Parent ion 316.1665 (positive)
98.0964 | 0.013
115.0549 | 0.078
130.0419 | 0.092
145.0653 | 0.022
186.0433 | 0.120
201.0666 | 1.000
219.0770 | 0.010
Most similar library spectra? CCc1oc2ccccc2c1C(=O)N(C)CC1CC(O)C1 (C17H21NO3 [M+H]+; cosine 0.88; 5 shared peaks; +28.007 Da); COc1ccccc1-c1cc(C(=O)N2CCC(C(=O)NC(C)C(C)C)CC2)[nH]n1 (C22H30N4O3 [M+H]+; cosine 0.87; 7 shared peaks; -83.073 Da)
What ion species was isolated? [M+H]+
Neutral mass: 315.1583
Top-ranked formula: C17H21N3O3
What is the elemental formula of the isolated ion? C17H22N3O3+
Functional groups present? amide, alcohol, methoxy, benzene ring, pyrazole
What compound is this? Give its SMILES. COc1ccccc1-c1cc(C(=O)N(C)CC2(CO)CC2)[nH]n1
MS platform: Bruker timsTOF Pro 2
Collision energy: 40 eV
CCS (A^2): 177.5
